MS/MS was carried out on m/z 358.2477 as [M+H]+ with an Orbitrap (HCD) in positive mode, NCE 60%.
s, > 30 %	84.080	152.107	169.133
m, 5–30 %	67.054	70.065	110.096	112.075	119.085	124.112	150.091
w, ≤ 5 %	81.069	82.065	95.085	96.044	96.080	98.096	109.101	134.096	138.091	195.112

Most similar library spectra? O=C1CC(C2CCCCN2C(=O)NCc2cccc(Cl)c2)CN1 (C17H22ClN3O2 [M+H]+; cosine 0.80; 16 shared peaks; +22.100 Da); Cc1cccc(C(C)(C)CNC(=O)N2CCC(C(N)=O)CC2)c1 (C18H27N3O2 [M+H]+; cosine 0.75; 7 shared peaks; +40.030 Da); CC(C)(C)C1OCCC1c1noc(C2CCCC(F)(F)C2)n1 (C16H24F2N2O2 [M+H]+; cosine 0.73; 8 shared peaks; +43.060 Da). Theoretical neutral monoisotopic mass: 357.2416. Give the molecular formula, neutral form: C21H31N3O2. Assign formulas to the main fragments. 169.133 C9H17N2O+; 152.107 C9H14NO+; 84.080 C5H10N+. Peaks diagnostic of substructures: 84.080 = tetrahydropyridinium (piperidine type), 70.065 = pyrrolinium (proline/pyrrolidine immonium). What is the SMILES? Cc1cc(C)cc(CC(C)NC(=O)N2CCCCC2C2CNC(=O)C2)c1.
